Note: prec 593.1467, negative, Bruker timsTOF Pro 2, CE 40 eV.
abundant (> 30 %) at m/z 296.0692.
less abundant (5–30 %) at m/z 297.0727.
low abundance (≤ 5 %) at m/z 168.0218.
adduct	[2M-H]-
formula	C14H16ClNO4
precursor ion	C28H31Cl2N2O8-
fragments	296.0692 C14H15ClNO4-; 168.0218 C8H7ClNO-
smiles	Cc1ccc(C(=O)N2CCC(O)(C(=O)O)CC2)cc1Cl
